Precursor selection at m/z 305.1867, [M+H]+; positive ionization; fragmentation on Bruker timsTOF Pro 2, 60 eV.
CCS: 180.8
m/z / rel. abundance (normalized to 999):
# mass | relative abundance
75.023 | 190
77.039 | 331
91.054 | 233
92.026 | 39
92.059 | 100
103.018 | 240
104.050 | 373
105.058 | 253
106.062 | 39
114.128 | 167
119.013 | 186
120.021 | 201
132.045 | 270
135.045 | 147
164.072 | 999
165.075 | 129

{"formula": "C17H24N2O3", "smiles": "COC(=O)c1ccc(NCC(=O)N2CC(C)CC(C)C2)cc1"}
